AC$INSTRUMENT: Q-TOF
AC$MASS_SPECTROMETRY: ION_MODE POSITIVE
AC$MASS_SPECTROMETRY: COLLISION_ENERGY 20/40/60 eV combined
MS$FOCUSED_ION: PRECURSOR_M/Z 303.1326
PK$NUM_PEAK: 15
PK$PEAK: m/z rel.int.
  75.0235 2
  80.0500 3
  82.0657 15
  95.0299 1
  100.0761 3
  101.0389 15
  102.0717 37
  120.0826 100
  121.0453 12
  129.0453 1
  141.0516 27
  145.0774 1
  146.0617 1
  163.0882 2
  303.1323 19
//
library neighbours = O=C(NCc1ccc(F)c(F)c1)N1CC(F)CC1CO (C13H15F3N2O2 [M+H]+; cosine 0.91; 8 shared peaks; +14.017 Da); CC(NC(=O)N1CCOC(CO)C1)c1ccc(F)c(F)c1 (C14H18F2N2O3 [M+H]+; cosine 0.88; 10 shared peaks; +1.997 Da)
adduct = [M+H]+
candidate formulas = C11H18F4N2O3 (-0.1 ppm), C10H19N6O3P (-1.0 ppm), C9H23N2O7P (+3.4 ppm), C14H17F3N2O2 (+3.7 ppm); 41 CHNOPSFCl formulas within 10 ppm
formula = C14H17F3N2O2
groups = alcohol; urea; benzene ring; pyrrolidine; aryl fluoride
smiles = C1(F)CC(CO)N(C(=O)NC(C)c2ccc(F)cc2F)C1
